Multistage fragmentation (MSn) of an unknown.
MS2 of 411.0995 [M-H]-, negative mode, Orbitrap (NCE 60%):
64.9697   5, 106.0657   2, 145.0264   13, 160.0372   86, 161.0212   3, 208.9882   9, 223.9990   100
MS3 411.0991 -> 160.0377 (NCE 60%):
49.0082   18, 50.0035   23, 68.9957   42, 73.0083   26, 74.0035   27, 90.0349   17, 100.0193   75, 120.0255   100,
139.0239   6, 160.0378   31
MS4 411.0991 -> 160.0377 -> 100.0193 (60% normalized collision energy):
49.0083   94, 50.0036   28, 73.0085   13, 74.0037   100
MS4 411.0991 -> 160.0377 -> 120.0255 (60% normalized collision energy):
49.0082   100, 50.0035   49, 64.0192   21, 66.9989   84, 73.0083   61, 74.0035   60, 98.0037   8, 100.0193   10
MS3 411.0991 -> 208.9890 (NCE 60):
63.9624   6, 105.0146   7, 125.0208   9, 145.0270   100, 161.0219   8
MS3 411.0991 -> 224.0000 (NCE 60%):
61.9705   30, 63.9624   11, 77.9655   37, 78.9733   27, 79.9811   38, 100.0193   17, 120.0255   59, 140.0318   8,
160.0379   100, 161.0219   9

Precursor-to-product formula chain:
C19H18F3N2O3S- -(C12H14N2O)-> C7H4F3O2S-
C19H18F3N2O3S- -(C12H13NO)-> C7H5F3NO2S-
Which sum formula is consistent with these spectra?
C19H19F3N2O3S
Give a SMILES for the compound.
N(CC1CC(=O)N(c2ccc(C)cc2)C1)S(=O)(=O)c1cccc(C(F)(F)F)c1
